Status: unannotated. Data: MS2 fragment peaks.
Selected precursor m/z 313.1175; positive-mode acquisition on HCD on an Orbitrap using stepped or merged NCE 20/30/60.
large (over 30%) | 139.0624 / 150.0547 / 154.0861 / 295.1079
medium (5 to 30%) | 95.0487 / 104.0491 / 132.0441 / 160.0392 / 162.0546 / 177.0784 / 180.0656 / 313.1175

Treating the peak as [M+H]+ leaves a neutral of 313.1175 - 1.0073 = 312.1102 Da.
Candidate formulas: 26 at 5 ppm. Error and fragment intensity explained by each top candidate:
C12H17ClN6O2 +0.2 ppm, 80%
C11H17N6O3P +0.8 ppm, 80%
C17H16N2O4 -2.5 ppm, 100%
C8H18FN6O4P -2.9 ppm, 85%
C10H16N8O2S -4.7 ppm, 100%
Tie-break: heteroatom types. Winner C17H16N2O4 (-2.5 ppm, RDBE 11); runner-up C10H16N8O2S needs more element kinds.
Proposed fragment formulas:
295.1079 C17H15N2O3+, loss of water (H2O)
180.0656 C9H10NO3+, loss of C8H7NO
154.0861 C8H12NO2+, loss of C9H5NO2
150.0547 C8H8NO2+, loss of C9H9NO2
139.0624 C7H9NO2+, loss of C10H8NO2
All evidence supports C17H16N2O4 with the connectivity COc1ccc(OC)c(NC(=O)Cc2noc3ccccc23)c1.
